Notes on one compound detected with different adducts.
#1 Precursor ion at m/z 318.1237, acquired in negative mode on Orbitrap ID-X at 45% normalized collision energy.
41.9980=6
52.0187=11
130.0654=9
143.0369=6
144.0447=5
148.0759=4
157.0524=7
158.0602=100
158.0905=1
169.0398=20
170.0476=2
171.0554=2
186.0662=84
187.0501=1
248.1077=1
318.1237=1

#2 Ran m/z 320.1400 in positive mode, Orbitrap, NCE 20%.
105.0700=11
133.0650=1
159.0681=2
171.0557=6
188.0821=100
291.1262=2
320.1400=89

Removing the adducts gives 319.1310 from 318.1237 as [M-H]-, 319.1327 from 320.1400 as [M+H]+.
{"formula": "C19H17N3O2", "fragments": "from the [M-H]- precursor, 186.0662 C10H8N3O-, 169.0398 C10H5N2O-, 158.0602 C10H8NO-, 130.0654 C9H8N-, 52.0187 C3H2N-", "smiles": "O=C(CCc1ccccc1)NN=Cc1ccc2cccc(O)c2n1"}
